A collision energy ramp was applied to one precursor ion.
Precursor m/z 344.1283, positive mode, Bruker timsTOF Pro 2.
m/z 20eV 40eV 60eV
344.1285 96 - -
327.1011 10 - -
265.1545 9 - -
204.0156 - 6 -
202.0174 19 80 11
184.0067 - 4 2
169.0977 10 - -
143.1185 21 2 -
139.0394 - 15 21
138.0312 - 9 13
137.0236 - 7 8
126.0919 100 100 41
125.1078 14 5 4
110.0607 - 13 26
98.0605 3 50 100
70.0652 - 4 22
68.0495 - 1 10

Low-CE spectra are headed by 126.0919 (C7H12NO+); high-CE spectra are headed by 98.0605 (C5H8NO+).
Q: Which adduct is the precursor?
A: [M+H]+
Q: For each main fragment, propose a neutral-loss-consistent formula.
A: 202.0174 C7H8NO4S+; 143.1185 C7H15N2O+; 126.0919 C7H12NO+; 125.1078 C7H13N2+; 110.0607 C6H8NO+; 98.0605 C5H8NO+; 70.0652 C4H8N+
Q: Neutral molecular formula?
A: C14H21N3O5S
Q: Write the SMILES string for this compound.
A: Cc1oc(C)c(S(N)(=O)=O)c1C(=O)NCCCN1CCCC1=O
